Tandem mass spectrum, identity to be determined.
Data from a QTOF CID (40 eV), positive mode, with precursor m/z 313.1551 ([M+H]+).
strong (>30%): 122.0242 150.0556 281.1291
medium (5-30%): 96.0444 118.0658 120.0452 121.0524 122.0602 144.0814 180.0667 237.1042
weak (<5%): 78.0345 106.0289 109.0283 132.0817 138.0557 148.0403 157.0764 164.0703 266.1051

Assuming [M+H]+, subtracting the adduct gives 313.1551 - 1.0073 = 312.1478 Da for the neutral.
Q: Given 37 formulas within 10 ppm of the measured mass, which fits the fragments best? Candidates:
C11H20N8OS -0.8 ppm, 100%
C18H20N2O3 +1.4 ppm, 100%
C12H21N6O2P +4.7 ppm, 100%
Fragment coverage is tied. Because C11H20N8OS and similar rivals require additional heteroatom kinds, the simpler C18H20N2O3 is chosen (+1.4 ppm; RDBE 10).
Formulas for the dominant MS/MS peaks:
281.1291 C17H17N2O2+, loss of methanol (CH4O)
180.0667 C9H10NO3+, loss of C9H11N
150.0556 C8H8NO2+, loss of C10H13NO
122.0602 C7H8NO+, loss of C11H13NO2
122.0242 C6H4NO2+, loss of C12H17NO
121.0524 C7H7NO+, loss of C11H14NO2
120.0452 C7H6NO+, loss of C11H15NO2
Annotation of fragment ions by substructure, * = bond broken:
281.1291 *CCn1cc(C(=O)N2c3ccccc3CC2C)ccc1=O
180.0667 *C(=O)c1ccc(=O)n(CCOC)c1
150.0556 *c1ccc(=O)n(CCOC)c1
122.0602 *CCn1cc(*)ccc1=O
Our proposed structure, COCCn1cc(C(=O)N2c3ccccc3CC2C)ccc1=O, matches the formula C18H20N2O3.
